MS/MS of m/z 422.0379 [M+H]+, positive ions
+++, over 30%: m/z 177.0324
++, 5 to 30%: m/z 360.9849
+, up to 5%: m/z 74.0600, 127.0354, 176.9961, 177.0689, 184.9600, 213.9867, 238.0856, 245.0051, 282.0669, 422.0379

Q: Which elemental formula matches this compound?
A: C17H16BrF4NO2
Q: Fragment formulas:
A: 360.9849 C15H10BrF4O+, 177.0324 C8H5F4+
Q: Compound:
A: USP25/28 inhibitor AZ1
Q: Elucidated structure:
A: OCCNCc1cc(Br)ccc1OCc1ccc(F)c(C(F)(F)F)c1
Q: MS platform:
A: Orbitrap ID-X
Q: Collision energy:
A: stepped or merged NCE 20/30/60
